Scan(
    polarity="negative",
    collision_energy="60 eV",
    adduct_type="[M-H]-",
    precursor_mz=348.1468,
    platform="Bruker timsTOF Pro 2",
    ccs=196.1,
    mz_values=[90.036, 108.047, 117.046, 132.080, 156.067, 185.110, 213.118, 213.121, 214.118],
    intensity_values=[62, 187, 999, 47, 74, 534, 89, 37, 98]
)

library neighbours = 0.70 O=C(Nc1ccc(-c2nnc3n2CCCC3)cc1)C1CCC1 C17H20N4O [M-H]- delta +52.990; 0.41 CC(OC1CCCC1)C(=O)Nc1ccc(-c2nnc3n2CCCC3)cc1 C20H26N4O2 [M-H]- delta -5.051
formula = C19H19N5O2
precursor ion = C19H18N5O2-
smiles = Cc1ccc(C(=O)Nc2ccc(-c3nnc4n3CCCC4)cc2)c(=O)[nH]1
